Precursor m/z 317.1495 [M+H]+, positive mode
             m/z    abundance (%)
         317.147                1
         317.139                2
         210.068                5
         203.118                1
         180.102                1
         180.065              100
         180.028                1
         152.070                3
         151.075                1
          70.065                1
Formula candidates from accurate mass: C17H20N2O4 (-0.3 ppm), C9H22ClFN6O3 (-1.2 ppm), C14H24ClF3O2 (+1.7 ppm), C12H23F3N2O2S (-3.2 ppm), C10H17F5N6 (-4.0 ppm); 21 CHNOPSFCl formulas within 5 ppm
Which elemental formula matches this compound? C17H20N2O4
Which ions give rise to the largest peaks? 180.065 C9H10NO3+
Contained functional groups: amide, methoxy, benzene ring, pyridine
SMILES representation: Cc1cc(=O)c(OC)cn1CC(=O)NCc1ccccc1OC
Instrument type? Orbitrap ID-X
CE: NCE 20
